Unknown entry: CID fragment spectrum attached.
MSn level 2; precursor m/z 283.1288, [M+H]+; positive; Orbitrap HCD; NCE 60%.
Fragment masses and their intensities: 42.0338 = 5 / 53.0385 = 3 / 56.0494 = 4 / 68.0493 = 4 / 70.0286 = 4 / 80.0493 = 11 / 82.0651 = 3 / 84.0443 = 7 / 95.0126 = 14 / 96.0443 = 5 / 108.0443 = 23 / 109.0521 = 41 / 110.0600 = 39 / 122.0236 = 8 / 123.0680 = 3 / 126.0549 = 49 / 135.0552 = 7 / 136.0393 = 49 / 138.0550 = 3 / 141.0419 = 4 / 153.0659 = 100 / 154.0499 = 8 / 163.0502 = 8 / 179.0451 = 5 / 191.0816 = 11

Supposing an [M+H]+ ion, M works out to 283.1288 - 1.0073 = 282.1215 Da.
Note: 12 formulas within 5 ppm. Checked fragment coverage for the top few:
C13H18N2O5 -0.2 ppm, 100%
C11H20F2N2O2S +0.6 ppm, 47%
C8H19ClN6O3 +2.9 ppm, 10%
C14H19FN2OS +4.6 ppm, 38%
C14H14N6O -4.9 ppm, 38%
Result: C13H18N2O5 explains the most MS/MS signal at -0.2 ppm, RDBE 6.
Product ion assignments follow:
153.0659 C7H9N2O2+, loss of C6H10O3
136.0393 C7H6NO2+, loss of C6H13NO3
126.0549 C6H8NO2+, loss of C7H11NO3
110.0600 C6H8NO+, loss of C7H11NO4
109.0521 C6H7NO+, loss of C7H12NO4
Substructure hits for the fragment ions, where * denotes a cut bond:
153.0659 *NC(=O)c1ccc(=O)n(C)c1
136.0393 *C(=O)c1ccc(=O)n(C)c1
110.0600 *c1ccc(=O)n(C)c1
109.0521 *c1ccc(=O)n(C)c1
Spectrum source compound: O=C(NC(C)(COC)CC(=O)O)c1ccc(=O)n(C)c1, C13H18N2O5.
